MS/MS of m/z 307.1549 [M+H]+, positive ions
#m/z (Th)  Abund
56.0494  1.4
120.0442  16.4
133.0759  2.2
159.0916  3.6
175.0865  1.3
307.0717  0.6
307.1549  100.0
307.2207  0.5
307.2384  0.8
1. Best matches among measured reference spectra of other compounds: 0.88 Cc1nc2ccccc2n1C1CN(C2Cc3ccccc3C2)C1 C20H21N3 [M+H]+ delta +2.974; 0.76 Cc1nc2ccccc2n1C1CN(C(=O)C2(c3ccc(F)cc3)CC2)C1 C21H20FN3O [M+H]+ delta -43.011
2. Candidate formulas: C18H26S2 (+0.1 ppm), C10H19F5N4O (-0.9 ppm), C18H18N4O (-1.4 ppm), C17H22O5 (+2.9 ppm), C15H27FOS2 (-3.6 ppm); 13 CHNOPSFCl formulas within 5 ppm
3. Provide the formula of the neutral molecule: C18H18N4O
4. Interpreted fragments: 159.0916 C10H11N2+, 120.0442 C7H6NO+
5. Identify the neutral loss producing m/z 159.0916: C8H8N2O
6. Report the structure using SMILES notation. N1(C(=O)Cc2cccnc2)CC(n2c(C)nc3ccccc32)C1
7. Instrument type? Orbitrap ID-X
8. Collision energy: NCE 20
